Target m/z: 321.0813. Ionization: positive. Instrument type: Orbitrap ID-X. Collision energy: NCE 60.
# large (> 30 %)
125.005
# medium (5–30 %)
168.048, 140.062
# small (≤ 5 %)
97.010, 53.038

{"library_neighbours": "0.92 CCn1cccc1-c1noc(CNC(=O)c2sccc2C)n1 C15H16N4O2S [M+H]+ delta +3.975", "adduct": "[M+H]+", "candidate_formulas": "C14H13FN4O2S (-0.9 ppm), C18H18Cl2O (+1.7 ppm), C15H17N2O2PS (-2.5 ppm), C9H16N6O3S2 (+4.7 ppm); 38 CHNOPSFCl formulas within 5 ppm", "formula": "C14H13FN4O2S", "precursor_ion": "C14H14FN4O2S+", "smiles": "Cc1csc(C(=O)N2CCN(c3ncc(F)cn3)C(=O)C2)c1", "name": "1-(5-fluoropyrimidin-2-yl)-4-(4-methylthiophene-2-carbonyl)piperazin-2-one"}
